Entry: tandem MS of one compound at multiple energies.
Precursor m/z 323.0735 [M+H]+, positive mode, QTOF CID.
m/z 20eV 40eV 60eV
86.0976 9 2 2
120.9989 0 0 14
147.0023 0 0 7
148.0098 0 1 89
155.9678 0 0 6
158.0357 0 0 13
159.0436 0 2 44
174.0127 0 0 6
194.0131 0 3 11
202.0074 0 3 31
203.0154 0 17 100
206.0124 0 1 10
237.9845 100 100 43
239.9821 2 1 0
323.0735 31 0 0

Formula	C14H15ClN4OS
Smiles	O=C(Nc1cnc(-c2ccc(Cl)s2)nc1)N1CCCCC1
